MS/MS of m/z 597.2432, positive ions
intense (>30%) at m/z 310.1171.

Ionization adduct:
[2M+Na]+
Write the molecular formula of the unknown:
C15H17N3O3
Q: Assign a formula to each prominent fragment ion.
310.1171 C15H17N3NaO3+
Instrument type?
Bruker timsTOF Pro 2
Which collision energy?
20 eV
CCS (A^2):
238.0
